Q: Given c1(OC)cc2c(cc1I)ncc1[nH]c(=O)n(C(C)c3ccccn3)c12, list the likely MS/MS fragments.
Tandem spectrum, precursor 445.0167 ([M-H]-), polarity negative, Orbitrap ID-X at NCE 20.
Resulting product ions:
126.905(8) [I-] 323.927(3) [C10H3IN3O2-] 338.949(95) [C11H6IN3O2-] 339.957(7) [C11H7IN3O2-] 429.991(4) [C17H11IN4O2-] 445.015(100) [C18H14IN4O2-]
